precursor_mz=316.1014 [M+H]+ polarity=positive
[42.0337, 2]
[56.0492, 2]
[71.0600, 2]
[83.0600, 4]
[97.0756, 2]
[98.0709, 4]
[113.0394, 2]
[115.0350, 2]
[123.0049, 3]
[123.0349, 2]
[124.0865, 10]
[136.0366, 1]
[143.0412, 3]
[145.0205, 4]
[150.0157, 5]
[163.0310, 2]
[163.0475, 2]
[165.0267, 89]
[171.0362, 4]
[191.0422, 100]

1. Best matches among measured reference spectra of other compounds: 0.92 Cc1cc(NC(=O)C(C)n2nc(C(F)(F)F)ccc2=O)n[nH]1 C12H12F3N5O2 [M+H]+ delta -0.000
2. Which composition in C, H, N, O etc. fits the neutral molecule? C12H12F3N5O2
3. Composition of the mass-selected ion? C12H13F3N5O2+
4. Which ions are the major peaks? 191.0422 C7H6F3N2O+; 165.0267 C5H4F3N2O+; 124.0865 C6H10N3+
5. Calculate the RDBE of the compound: 8
6. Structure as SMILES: FC(F)(F)c1ccc(=O)n(C(C)C(=O)Nc2cnn(C)c2)n1
7. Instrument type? Orbitrap ID-X
8. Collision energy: 60% (normalized)
